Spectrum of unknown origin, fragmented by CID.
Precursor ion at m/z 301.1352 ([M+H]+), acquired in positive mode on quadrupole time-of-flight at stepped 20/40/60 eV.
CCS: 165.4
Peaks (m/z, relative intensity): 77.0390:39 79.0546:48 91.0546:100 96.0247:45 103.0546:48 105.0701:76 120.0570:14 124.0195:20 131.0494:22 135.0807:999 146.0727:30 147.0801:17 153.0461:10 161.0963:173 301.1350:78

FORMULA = C17H17FN2O2
SMILES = c1ccnc(C(=O)N2CCCCc3ccc(OC)cc32)c1F
